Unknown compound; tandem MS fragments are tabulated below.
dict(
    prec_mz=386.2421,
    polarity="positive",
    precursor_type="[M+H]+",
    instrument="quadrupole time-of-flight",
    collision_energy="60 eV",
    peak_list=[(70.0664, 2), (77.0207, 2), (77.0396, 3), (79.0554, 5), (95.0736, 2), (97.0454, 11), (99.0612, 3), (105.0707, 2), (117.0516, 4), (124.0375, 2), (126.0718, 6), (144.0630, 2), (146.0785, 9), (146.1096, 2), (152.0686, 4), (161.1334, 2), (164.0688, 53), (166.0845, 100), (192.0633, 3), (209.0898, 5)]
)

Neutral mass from [M+H]+: 386.2421 - 1.0073 = 385.2348 Da.
10 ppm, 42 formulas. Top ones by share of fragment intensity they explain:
C15H28FN9O2 -0.5 ppm, 90%
C17H31F4N3O2 -1.1 ppm, 83%
C20H30F3N3O +1.9 ppm, 95%
C18H35F3NO2P -2.4 ppm, 83%
C13H27F4N9 +5.9 ppm, 87%
Note: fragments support C20H30F3N3O best. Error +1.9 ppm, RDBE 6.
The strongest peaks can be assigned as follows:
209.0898 C8H12F3N2O+, loss of C12H19N
166.0845 C7H11F3N+, loss of C13H20N2O
164.0688 C7H9F3N+, loss of C13H22N2O
152.0686 C6H9F3N+, loss of C14H22N2O
146.0785 C7H10F2N+, loss of C13H21FN2O
126.0718 C7H9FN+, loss of C13H22F2N2O
117.0516 C6H7F2+, loss of C14H24FN3O
Substructure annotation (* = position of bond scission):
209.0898 *C(=O)N1CCC(C(F)(F)F)C(CN)C1
164.0688 *CC1CN(*)CCC1C(F)(F)F
Annotated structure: 3-(aminomethyl)-N-[2-(3-tert-butylphenyl)ethyl]-4-(trifluoromethyl)piperidine-1-carboxamide (C20H30F3N3O), CC(C)(C)c1cccc(CCNC(=O)N2CCC(C(F)(F)F)C(CN)C2)c1
